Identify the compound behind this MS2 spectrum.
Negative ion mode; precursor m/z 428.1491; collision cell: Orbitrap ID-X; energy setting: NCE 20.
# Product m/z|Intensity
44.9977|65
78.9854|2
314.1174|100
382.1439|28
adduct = [M+HCOO]-
fragments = 382.1439 C17H24N3O5S-; 314.1174 C13H20N3O4S-
formula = C17H25N3O5S
rdbe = 7
smiles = c1coc(C(=O)N2CCCCC2C(=O)NCCN2CCS(=O)(=O)CC2)c1
